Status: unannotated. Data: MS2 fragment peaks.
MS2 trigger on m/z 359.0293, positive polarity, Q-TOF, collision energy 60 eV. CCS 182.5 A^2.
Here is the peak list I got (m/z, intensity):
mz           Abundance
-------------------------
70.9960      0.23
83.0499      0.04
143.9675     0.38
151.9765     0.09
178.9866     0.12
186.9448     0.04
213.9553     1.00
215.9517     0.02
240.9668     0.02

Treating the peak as [M+H]+ leaves a neutral of 359.0293 - 1.0073 = 358.0220 Da.
Formula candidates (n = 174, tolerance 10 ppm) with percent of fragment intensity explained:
C10H16FN2O5PS2 -0.6 ppm, 100%
C11H16ClFN2O4S2 -1.1 ppm, 99%
C8H10F3N6O3PS -1.3 ppm, 100%
C11H9F2N6O2PS +1.9 ppm, 98%
C14H15ClN2O3S2 +2.1 ppm, 100%
Tie-break: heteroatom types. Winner C14H15ClN2O3S2 (+2.1 ppm, RDBE 8); runner-up C10H16FN2O5PS2 needs more element kinds.
Fragment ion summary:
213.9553 C8H5ClNS2+, loss of C6H11NO3
83.0499 C5H7O+, loss of C9H9ClN2O2S2
What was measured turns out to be O=C(Cc1csc(-c2ccc(Cl)s2)n1)NC1(CO)CCOC1, i.e. C14H15ClN2O3S2.
